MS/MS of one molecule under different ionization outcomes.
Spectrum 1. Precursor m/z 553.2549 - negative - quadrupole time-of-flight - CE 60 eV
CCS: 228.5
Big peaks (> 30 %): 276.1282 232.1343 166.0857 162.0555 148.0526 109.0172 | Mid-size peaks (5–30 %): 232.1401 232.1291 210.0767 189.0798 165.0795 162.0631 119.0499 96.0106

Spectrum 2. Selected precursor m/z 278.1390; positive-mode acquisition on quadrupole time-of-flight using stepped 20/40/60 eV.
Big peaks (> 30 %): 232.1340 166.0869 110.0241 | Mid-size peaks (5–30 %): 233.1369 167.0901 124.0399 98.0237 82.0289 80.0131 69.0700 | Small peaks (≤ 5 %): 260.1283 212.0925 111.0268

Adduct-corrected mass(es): 277.1311 from 553.2549 as [2M-H]-, 277.1317 from 278.1390 as [M+H]+.
Anyone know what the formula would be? C15H19NO4. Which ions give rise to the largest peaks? from the [2M-H]- precursor, 232.1343 C14H18NO2-; 165.0795 C9H11NO2-; 162.0555 C9H8NO2-; 148.0526 C9H8O2-; 109.0172 C5H3NO2-. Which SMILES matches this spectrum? O=C1C2C3C=CC(C3)C2C(=O)N1C(CC(C)C)C(=O)O.
